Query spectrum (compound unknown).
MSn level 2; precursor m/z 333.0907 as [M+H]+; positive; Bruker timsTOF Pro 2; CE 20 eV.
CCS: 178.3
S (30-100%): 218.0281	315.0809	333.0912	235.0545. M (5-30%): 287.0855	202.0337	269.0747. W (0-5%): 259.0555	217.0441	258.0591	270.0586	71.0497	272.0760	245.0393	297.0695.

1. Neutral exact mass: 332.0831
2. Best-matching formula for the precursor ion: C16H17N2O4S+
3. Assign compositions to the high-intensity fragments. 315.0809 C16H15N2O3S+; 287.0855 C15H15N2O2S+; 269.0747 C15H13N2OS+; 259.0555 C13H11N2O2S+; 235.0545 C11H11N2O2S+; 218.0281 C11H8NO2S+; 217.0441 C11H9N2OS+; 202.0337 C11H8NOS+
4. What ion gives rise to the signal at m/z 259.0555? C13H11N2O2S+
5. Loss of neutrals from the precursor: H2O (water) to 315.0809, CH2O2 (formic acid (or H2O + CO)) to 287.0855, C3H6O2 (C3H6O2 (methyl acetate or propionic acid)) to 259.0555
6. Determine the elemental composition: C16H16N2O4S
7. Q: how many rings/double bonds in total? 10
8. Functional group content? carboxylic acid; amide; benzene ring; thiazole
9. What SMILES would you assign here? O=C(O)c1csc(-c2cccc(CNC(=O)C3CCCO3)c2)n1
10. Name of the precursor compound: 2-(3-{[(oxolan-2-yl)formamido]methyl}phenyl)-1,3-thiazole-4-carboxylic acid
